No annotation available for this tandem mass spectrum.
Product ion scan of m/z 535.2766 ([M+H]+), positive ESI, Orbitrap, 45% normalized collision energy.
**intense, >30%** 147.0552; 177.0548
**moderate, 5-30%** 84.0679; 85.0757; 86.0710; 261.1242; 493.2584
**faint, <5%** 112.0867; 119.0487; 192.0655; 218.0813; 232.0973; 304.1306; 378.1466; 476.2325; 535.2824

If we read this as [M+H]+, the neutral should be 535.2766 - 1.0073 = 534.2693 Da.
Formula: C27H34N8O4, -1.8 ppm, RDBE 15 (one of 143 candidates at 5 ppm).
Taking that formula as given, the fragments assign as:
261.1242 C14H17N2O3+, loss of C13H18N6O
192.0655 C10H10NO3+, loss of C17H25N7O
177.0548 C10H9O3+, loss of C17H26N8O
147.0552 C8H7N2O+, loss of C19H28N6O3
86.0710 C3H8N3+, loss of C24H27N5O4
85.0757 C4H9N2+, loss of C23H26N6O4
84.0679 C4H8N2+, loss of C23H27N6O4
What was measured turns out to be COC(=O)c1cc(CN2CCN(C(=N)N)CC2)cc(C(=O)N2CCN(C(=O)c3ccc(C(=N)N)cc3)CC2)c1, i.e. C27H34N8O4.
